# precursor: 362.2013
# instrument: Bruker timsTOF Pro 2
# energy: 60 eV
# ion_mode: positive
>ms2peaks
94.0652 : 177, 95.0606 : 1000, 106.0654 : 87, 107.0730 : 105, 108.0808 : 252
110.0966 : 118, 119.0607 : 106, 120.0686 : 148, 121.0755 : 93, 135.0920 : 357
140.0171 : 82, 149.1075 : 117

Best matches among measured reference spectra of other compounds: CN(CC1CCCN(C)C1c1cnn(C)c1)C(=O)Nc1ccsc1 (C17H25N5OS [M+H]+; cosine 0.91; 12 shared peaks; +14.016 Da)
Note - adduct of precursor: [M+H]+
Formula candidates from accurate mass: C18H27N5OS (+1.1 ppm), C15H28FN5O2S (-2.1 ppm), C13H27F4N5S (+4.7 ppm); 38 CHNOPSFCl formulas within 10 ppm
From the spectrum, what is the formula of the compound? C18H27N5OS
Major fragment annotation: 135.0920 C8H11N2+; 120.0686 C7H8N2+; 108.0808 C7H10N+; 95.0606 C5H7N2+; 94.0652 C6H8N+
Give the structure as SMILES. Cc1cscc1NC(=O)N(C)CC1CCCN(C)C1c1cnn(C)c1
